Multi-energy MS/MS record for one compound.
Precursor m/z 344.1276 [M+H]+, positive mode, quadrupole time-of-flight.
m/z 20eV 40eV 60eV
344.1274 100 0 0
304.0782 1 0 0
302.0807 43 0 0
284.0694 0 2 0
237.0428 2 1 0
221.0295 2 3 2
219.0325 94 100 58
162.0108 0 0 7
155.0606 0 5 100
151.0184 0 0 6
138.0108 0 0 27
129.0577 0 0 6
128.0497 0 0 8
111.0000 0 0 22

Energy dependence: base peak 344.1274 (C17H19ClN5O+) at low CE -> 155.0606 (C10H7N2+) at high CE.
Propose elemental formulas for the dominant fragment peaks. 302.0807 C14H13ClN5O+; 219.0325 C11H8ClN2O+; 155.0606 C10H7N2+; 111.0000 C6H4Cl+. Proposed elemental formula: C17H18ClN5O. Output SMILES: Cc1cn(-c2ccccc2Cl)nc1C(=O)Nc1cnn(C(C)C)c1.
